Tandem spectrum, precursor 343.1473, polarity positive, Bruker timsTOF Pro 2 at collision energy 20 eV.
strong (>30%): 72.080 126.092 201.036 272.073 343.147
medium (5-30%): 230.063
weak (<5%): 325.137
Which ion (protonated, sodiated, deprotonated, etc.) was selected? [M+H]+
Based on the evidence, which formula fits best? C16H20F2N2O4
Give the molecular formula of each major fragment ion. 325.137 C16H19F2N2O3+, 272.073 C12H12F2NO4+, 230.063 C10H10F2NO3+, 201.036 C9H7F2O3+, 126.092 C7H12NO+, 72.080 C4H10N+
Q: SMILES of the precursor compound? COc1cc(C(=O)NCCC(=O)N2CCCC2)ccc1OC(F)F
